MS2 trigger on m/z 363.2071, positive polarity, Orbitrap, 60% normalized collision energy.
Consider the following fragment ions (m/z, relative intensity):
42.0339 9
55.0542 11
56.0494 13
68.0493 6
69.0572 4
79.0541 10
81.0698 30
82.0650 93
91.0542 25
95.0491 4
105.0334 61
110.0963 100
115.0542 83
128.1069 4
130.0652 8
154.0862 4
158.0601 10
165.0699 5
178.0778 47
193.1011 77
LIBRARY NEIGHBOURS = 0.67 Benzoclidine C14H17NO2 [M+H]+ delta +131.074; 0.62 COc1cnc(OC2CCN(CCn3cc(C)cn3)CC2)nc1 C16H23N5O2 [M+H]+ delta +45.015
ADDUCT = [M+H]+
FORMULA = C23H26N2O2
CLASS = Organoheterocyclic compounds > Tetrahydroisoquinolines > 1-phenyltetrahydroisoquinolines
NAME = Solifenacin
SMILES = O=C(OC1CN2CCC1CC2)N1CCc2ccccc2C1c1ccccc1
